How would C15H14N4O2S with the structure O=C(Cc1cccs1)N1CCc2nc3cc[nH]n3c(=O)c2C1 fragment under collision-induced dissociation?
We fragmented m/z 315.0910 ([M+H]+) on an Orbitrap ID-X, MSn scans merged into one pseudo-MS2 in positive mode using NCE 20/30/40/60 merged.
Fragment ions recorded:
53.038 21
65.038 8
67.029 9
80.049 19
81.033 4
81.057 6
91.054 4
92.049 4
97.010 15
118.065 4
119.060 12
120.055 10
142.032 5
146.071 21
147.055 4
162.066 18
165.066 4
174.066 100
191.093 14
315.091 39
